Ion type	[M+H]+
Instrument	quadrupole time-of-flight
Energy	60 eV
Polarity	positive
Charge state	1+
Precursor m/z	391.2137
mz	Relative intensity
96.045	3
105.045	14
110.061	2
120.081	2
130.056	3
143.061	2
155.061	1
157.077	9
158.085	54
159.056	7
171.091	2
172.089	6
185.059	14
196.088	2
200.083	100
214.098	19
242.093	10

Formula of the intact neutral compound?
C23H26N4O2
Which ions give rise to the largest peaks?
242.093 C13H12N3O2+; 214.098 C12H12N3O+; 200.083 C11H10N3O+; 172.089 C10H10N3+; 105.045 C6H5N2+
Identify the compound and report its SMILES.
c1ccc(-c2nc(C)c(CCC(=O)N(C)c3ccc(C(C)C)cc3)c(=O)[nH]2)cn1
Structure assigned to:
N-methyl-3-[4-methyl-6-oxo-2-(pyridin-3-yl)-1,6-dihydropyrimidin-5-yl]-N-[4-(propan-2-yl)phenyl]propanamide
